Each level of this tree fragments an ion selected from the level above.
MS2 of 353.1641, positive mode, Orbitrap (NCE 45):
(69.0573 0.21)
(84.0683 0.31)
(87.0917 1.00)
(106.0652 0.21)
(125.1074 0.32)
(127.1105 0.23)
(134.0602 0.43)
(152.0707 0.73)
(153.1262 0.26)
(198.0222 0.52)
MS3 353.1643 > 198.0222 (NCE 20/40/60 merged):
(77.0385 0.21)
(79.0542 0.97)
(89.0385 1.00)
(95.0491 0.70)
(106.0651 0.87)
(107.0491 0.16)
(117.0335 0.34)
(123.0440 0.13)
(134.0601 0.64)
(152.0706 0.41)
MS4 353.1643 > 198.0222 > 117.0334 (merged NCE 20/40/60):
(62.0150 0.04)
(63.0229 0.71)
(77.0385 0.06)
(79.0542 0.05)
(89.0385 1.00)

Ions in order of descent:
C16H25N4O3S+ -(C8H17N3)-> C8H8NO3S+ -(H3NO2S)-> C8H5O+
1. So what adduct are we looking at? [M+H]+
2. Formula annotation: C16H24N4O3S
3. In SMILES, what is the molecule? Cc1ccc(S(=O)(=O)N2CCC(N3CCNCC3)C2)cc1C(N)=O
